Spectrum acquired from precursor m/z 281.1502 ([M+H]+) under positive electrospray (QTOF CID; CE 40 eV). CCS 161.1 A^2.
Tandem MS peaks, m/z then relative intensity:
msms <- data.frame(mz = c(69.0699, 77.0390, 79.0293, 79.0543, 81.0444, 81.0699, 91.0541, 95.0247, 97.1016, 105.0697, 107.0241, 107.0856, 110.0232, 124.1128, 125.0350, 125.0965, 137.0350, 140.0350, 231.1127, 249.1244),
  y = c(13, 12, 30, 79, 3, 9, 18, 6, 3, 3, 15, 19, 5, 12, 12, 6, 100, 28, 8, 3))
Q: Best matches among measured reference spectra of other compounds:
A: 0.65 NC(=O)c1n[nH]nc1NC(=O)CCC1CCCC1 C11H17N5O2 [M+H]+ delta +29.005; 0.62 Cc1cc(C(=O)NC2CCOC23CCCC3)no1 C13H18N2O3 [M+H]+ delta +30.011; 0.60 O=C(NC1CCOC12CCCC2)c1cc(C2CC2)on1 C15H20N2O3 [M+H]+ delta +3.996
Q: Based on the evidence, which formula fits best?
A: C14H20N2O4
Q: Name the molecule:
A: 1-[3-(methoxymethyl)-1,2-oxazole-4-carbonyl]-1-azaspiro[4.4]nonan-4-ol
Q: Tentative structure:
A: COCc1nocc1C(=O)N1CCC(O)C12CCCC2
